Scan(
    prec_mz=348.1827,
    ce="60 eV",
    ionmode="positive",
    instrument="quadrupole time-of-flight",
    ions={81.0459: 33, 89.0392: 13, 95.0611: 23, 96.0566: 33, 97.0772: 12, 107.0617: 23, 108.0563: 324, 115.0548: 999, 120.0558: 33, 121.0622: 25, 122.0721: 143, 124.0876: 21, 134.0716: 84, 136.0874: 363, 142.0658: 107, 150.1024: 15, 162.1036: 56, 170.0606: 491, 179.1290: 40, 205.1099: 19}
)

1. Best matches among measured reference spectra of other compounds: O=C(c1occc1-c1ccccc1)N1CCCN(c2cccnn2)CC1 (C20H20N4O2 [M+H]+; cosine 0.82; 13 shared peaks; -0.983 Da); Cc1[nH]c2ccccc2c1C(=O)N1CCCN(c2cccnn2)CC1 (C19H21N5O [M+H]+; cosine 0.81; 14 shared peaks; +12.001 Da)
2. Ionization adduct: [M+H]+
3. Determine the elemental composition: C20H21N5O
4. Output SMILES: O=C(c1ccc(-c2ccccc2)[nH]1)N1CCCN(c2cccnn2)CC1
